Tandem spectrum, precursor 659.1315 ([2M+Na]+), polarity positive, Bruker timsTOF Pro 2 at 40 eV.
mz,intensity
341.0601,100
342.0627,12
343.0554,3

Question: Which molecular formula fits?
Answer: C12H18N2O4S2
Question: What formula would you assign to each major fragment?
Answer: 341.0601 C12H18N2NaO4S2+
Question: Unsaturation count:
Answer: 5
